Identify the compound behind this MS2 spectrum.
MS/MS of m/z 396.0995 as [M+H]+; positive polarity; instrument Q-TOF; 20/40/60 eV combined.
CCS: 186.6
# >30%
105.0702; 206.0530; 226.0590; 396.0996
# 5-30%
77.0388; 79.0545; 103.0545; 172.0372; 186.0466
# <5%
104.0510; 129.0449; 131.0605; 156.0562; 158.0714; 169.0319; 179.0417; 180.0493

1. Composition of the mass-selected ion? C18H17F3N3O2S+
2. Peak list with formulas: 226.0590 C10H7F3N3+, 206.0530 C10H6F2N3+, 186.0466 C10H5FN3+, 105.0702 C8H9+, 77.0388 C6H5+
3. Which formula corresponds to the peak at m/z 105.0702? C8H9+
4. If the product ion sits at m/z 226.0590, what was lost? C8H10O2S
5. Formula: C18H16F3N3O2S
6. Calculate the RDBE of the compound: 11
7. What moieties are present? sulfonamide, benzene ring, pyrazole, trifluoromethyl
8. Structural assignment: Cc1ccc(C)c(S(=O)(=O)Nc2cnn(-c3ccccc3)c2C(F)(F)F)c1
